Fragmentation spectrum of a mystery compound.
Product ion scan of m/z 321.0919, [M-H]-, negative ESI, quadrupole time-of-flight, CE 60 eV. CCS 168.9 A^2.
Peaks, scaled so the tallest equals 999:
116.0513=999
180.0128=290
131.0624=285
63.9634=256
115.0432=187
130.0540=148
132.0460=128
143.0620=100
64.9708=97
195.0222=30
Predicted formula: C15H18N2O4S
2D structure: N#CCc1cccc(S(=O)(=O)N2CCCCC2CC(=O)O)c1
What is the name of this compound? 2-{1-[3-(cyanomethyl)benzenesulfonyl]piperidin-2-yl}acetic acid
